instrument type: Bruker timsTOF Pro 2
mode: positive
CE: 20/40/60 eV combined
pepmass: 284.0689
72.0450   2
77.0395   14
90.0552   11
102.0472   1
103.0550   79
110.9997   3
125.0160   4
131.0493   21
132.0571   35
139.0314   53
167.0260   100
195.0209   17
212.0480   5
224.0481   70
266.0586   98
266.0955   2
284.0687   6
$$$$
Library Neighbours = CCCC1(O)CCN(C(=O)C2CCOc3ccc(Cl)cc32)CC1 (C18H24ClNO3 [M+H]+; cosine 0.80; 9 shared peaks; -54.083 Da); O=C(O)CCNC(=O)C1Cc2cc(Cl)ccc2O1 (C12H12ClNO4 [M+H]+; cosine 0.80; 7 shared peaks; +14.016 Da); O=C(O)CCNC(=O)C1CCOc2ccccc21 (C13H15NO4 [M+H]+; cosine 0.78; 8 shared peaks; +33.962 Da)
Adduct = [M+H]+
Formula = C13H14ClNO4
Fragments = 266.0586 C13H13ClNO3+, 224.0481 C11H11ClNO2+, 195.0209 C10H8ClO2+, 167.0260 C9H8ClO+, 139.0314 C8H8Cl+, 131.0493 C9H7O+, 103.0550 C8H7+, 77.0395 C6H5+
Groups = carboxylic acid, amide, benzene ring, aryl chloride
Smiles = O=C(O)CCNC(=O)C1COc2ccc(Cl)cc2C1
